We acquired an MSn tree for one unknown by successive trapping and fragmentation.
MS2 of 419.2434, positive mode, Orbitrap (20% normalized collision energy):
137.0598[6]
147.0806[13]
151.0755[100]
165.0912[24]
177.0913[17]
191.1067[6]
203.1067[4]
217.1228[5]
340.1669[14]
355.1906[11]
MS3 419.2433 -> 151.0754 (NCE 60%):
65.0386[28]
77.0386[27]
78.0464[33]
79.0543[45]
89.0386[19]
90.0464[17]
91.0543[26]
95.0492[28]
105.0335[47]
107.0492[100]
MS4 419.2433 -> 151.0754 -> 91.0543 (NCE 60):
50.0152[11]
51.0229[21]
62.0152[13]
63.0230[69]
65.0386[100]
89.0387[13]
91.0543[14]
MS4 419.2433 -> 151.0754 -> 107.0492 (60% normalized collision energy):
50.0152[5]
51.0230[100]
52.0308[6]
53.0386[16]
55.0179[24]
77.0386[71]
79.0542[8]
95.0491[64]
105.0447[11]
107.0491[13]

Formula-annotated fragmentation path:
C24H35O6+ -(C15H24O4)-> C9H11O2+ -(C2H4O2)-> C7H7+
C24H35O6+ -(C15H24O4)-> C9H11O2+ -(C2H4O)-> C7H7O+
Q: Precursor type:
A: [M+H]+
Q: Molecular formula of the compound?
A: C24H34O6
Q: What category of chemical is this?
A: Dibenzylbutane lignans
Q: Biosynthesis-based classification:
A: Shikimates and Phenylpropanoids > Lignans > Dibenzylbutane lignans
Q: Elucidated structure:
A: COCC(Cc1ccc(OC)c(OC)c1)C(COC)Cc1ccc(OC)c(OC)c1
Q: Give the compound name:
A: Phyllanthin
